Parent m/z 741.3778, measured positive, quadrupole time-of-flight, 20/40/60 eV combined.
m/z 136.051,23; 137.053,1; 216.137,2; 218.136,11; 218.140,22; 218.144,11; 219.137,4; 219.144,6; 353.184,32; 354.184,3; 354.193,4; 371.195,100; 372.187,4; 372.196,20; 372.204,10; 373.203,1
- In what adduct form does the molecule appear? [2M+H]+
- State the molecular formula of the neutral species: C17H22N8O2
- Precursor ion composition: C34H45N16O4+
- SMILES: CNc1cnc(C(=O)NC2CCCC2NC(=O)c2cnc(NC)cn2)cn1
